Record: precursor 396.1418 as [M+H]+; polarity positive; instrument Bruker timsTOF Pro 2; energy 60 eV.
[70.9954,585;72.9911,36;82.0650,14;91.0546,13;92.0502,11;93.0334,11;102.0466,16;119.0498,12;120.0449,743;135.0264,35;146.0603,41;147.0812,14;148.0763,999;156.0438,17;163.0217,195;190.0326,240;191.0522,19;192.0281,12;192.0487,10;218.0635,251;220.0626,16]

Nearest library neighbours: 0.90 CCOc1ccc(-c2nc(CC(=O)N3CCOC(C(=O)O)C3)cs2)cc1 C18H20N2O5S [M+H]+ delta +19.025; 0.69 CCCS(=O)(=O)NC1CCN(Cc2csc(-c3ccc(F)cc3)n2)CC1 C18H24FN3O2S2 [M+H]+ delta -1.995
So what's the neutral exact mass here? 395.1337
Formula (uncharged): C18H25N3O3S2
Assign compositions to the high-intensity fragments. 218.0635 C12H12NOS+, 190.0326 C10H8NOS+
Connectivity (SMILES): CCOc1ccc(-c2nc(CN3CCC(NS(C)(=O)=O)CC3)cs2)cc1
